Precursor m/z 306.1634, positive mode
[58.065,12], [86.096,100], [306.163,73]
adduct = [M+H]+
candidate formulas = C16H23N3OS (-0.2 ppm), C10H22F3N3O4 (-0.4 ppm), C15H25ClFNO2 (+1.1 ppm), C13H21F2N3O3 (+3.4 ppm), C13H24FN3O2S (-3.9 ppm); 10 CHNOPSFCl formulas within 5 ppm
formula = C16H23N3OS
precursor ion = C16H24N3OS+
smiles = N#Cc1c(NC(=O)CN(CC)CC)sc2c1CCCCC2
instrument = Orbitrap ID-X, MSn scans merged into one pseudo-MS2
collision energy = merged NCE 20/30/40/60
